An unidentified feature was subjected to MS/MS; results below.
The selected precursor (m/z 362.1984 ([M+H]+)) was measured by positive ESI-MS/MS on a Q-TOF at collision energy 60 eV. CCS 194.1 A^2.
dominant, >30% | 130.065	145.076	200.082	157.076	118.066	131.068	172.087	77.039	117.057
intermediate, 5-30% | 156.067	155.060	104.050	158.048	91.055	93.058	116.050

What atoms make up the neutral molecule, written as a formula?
C21H23N5O
2D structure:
Cc1c(NC(=O)N2CCC(Nc3ccccc3)C2)cnn1-c1ccccc1
